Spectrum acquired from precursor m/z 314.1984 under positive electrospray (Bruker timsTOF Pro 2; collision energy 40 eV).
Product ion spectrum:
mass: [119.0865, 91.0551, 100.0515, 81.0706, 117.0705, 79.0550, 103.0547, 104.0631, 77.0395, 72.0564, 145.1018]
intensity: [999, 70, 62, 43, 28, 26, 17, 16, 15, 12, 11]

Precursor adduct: [M+H]+
What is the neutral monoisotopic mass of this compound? 313.1903
Which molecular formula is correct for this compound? C17H23N5O
Determine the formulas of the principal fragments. 119.0865 C9H11+; 91.0551 C7H7+; 81.0706 C6H9+
Connectivity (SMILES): Cc1ccc(C2(CNC(=O)Cn3cnnn3)CCCC2)c(C)c1
